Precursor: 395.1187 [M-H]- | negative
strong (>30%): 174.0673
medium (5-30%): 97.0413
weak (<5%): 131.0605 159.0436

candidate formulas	C20H20N4O3S (+0.9 ppm), C16H29Cl2F3OS (-2.1 ppm), C18H22F5O2P (-4.5 ppm), C15H26FN2O5PS (-6.1 ppm); 170 CHNOPSFCl formulas within 10 ppm
formula	C20H20N4O3S
groups	amide, methoxy, benzene ring
smiles	CCC(=O)N(C)c1ccccc1C(=O)Nc1nc(-c2cccc(OC)c2)ns1
instrument	Bruker timsTOF Pro 2
collision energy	60 eV
ccs	201.0
